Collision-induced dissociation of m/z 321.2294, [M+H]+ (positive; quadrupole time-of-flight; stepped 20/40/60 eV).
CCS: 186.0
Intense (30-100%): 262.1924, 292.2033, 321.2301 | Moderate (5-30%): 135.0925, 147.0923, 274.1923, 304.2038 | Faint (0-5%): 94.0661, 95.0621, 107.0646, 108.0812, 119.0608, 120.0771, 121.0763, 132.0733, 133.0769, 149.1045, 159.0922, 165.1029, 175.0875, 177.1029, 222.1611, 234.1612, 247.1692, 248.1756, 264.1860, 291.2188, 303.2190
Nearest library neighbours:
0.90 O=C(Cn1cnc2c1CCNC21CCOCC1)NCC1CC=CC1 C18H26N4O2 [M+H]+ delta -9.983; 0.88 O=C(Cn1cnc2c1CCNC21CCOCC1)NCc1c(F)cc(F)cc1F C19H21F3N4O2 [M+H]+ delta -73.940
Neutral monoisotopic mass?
320.2212
Provide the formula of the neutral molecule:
C17H28N4O2
Assign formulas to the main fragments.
304.2038 C17H26N3O2+, 292.2033 C16H26N3O2+, 274.1923 C16H24N3O+, 262.1924 C15H24N3O+, 147.0923 C9H11N2+, 135.0925 C8H11N2+, 133.0769 C8H9N2+
What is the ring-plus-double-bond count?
6
Annotated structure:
C(=O)(CN1CCc2nc[nH]c2C12CCOCC2)NCC(C)(C)C
